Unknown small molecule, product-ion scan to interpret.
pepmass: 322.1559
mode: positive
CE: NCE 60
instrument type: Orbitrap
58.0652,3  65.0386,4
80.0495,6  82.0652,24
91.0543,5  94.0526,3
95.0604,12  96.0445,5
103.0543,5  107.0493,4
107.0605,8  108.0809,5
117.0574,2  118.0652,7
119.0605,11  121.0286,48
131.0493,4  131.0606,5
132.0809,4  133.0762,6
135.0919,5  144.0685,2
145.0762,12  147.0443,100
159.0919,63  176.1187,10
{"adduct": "[M+H]+", "precursor_ion": "C19H20N3O2+", "fragments": "159.0919 C10H11N2+, 147.0443 C9H7O2+, 145.0762 C9H9N2+, 121.0286 C7H5O2+, 82.0652 C5H8N+", "formula": "C19H19N3O2", "smiles": "O=C(C=CN1CC2CC1CN2c1ccccn1)c1ccccc1O"}
